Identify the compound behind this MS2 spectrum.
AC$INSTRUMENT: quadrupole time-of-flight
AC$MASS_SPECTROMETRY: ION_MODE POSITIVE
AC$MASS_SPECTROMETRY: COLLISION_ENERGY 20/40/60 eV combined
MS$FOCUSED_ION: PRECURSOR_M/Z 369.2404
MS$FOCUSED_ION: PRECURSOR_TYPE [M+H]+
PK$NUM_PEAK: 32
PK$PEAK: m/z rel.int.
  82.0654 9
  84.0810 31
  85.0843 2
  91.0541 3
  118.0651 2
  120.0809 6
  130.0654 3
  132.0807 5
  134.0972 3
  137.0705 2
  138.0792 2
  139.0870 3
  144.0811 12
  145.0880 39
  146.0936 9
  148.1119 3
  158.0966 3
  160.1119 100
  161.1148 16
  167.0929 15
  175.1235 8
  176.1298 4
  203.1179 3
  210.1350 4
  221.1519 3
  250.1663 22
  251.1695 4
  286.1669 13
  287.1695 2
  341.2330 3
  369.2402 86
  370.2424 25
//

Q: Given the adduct [M+H]+, what is the neutral mass? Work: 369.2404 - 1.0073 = 368.2331 Da.
My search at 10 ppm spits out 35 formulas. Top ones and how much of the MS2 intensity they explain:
C17H29FN6O2 -1.3 ppm, 88%
C20H28N6O +1.8 ppm, 88%
C18H33N4O2P -2.7 ppm, 91%
C20H36N2S2 +3.1 ppm, 76%
C17H32N6OS -7.4 ppm, 85%
Rather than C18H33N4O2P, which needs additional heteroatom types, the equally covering C20H28N6O is selected (+1.8 ppm, RDBE 10).
How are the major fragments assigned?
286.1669 C15H20N5O+, loss of C5H9N
250.1663 C12H20N5O+, loss of C8H9N
175.1235 C11H15N2+, loss of C9H14N4O
167.0929 C7H11N4O+, loss of C13H18N2
160.1119 C11H14N+, loss of C9H15N5O
145.0880 C10H11N+, loss of C10H18N5O
144.0811 C10H10N+, loss of C10H19N5O
84.0810 C5H10N+, loss of C15H19N5O; tetrahydropyridinium (piperidine type)
82.0654 C5H8N+, loss of C15H21N5O
Our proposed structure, Cc1c(C(=O)N2Cc3ccccc3N(C)CC2C)nnn1C1CCNCC1, matches the formula C20H28N6O.
